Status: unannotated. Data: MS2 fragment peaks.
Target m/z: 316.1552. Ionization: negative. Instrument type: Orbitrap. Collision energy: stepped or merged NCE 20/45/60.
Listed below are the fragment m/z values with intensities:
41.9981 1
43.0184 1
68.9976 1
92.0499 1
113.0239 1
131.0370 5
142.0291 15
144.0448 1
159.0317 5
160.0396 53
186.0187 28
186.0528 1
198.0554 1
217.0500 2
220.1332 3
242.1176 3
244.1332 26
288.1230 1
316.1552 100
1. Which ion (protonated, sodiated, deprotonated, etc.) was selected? [M-H]-
2. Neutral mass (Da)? 317.1627
3. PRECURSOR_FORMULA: C18H22NO4-
4. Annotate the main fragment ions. 244.1332 C15H18NO2-; 186.0187 C10H4NO3-; 160.0396 C9H6NO2-; 142.0291 C9H4NO-; 131.0370 C8H5NO-
5. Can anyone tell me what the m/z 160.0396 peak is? C9H6NO2-
6. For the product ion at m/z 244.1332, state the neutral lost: C3H4O2
7. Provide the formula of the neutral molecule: C18H23NO4
8. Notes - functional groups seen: ester; phenol; benzene ring; pyridine
9. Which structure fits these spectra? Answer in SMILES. CCCCCCn1c(=O)c(C(=O)OCC)c(O)c2ccccc21
10. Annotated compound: Ethyl 1-hexyl-4-hydroxy-2-oxo-1,2-dihydro-3-quinolinecarboxylate
